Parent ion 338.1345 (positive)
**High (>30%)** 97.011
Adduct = [M+H]+
Neutral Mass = 337.1260
Formula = C16H20FN3O2S
Precursor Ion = C16H21FN3O2S+
Smiles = Cc1cc(C(=O)N(C)CC2CC(F)CN2Cc2cccs2)on1
Instrument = Bruker timsTOF Pro 2
Collision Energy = 60 eV
